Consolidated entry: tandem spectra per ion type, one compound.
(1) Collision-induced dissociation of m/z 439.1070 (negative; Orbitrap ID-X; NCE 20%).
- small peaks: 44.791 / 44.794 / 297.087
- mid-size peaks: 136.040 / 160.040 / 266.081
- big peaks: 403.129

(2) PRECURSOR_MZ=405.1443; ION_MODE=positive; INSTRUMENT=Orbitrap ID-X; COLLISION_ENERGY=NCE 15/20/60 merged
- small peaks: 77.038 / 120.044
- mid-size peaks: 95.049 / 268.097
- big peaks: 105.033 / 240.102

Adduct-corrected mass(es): 404.1376 from 439.1070 as [M+Cl]-; 404.1370 from 405.1443 as [M+H]+.
Q: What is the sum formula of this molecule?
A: C23H20N2O5
Q: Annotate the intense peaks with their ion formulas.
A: from the [M+Cl]- precursor, 403.129 C23H19N2O5-, 297.087 C16H13N2O4-, 160.040 C9H6NO2-, 136.040 C7H6NO2-
Q: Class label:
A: Amino acids, peptides, and analogues
Q: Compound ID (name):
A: bentiromide
Q: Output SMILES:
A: O=C(O)c1ccc(NC(=O)C(Cc2ccc(O)cc2)NC(=O)c2ccccc2)cc1
